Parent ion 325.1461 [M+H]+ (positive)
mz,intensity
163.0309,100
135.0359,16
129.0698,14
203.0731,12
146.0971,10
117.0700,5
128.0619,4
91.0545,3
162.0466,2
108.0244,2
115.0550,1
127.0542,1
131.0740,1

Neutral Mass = 324.1386
Candidate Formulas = C18H17FN4O (+0.6 ppm), C10H21F5N4S (-5.8 ppm), C18H22F2OS (+8.9 ppm); 44 CHNOPSFCl formulas within 10 ppm
Formula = C18H17FN4O
Smiles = NC1CN(C(=O)c2cc(F)cc3[nH]cnc23)CC1c1ccccc1
Instrument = Bruker timsTOF Pro 2
Collision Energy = 40 eV
Ccs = 176.6
